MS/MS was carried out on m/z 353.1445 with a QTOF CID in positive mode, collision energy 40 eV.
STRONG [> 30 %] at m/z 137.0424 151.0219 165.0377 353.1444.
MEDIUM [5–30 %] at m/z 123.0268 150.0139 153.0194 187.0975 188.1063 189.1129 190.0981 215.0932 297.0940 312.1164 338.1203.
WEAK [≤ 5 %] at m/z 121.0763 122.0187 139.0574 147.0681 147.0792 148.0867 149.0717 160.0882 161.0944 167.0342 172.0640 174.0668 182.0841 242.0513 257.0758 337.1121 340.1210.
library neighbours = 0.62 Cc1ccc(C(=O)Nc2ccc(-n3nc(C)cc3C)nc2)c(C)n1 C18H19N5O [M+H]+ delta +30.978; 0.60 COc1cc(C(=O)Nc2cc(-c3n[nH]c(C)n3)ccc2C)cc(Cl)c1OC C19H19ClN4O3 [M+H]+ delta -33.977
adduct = [M+H]+
neutral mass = 352.1358
formula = C19H20N4OS
precursor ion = C19H21N4OS+
smiles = CSc1ccc(C)c(C(=O)Nc2ccc(-n3nc(C)cc3C)nc2)c1
